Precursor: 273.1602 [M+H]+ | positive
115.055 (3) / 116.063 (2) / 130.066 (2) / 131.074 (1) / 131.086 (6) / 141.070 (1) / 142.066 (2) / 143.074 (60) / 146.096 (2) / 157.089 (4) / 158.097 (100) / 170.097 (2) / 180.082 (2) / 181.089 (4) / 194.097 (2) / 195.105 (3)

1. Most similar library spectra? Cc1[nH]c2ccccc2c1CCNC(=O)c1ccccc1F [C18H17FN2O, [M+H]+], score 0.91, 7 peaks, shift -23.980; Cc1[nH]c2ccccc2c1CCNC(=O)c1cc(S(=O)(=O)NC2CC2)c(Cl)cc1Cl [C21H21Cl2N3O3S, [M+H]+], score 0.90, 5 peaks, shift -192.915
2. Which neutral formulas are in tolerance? C7H22FN6O2P (+1.2 ppm), C16H20N2O2 (+1.6 ppm), C10H22F2N2O4 (-6.8 ppm); 13 CHNOPSFCl formulas within 10 ppm
3. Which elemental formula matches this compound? C16H20N2O2
4. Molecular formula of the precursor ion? C16H21N2O2+
5. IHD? 8
6. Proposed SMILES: Cc1cccc2c(CCNC(=O)C3(O)CCC3)c[nH]c12
7. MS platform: Bruker timsTOF Pro 2
8. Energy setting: 40 eV
9. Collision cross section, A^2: 160.9
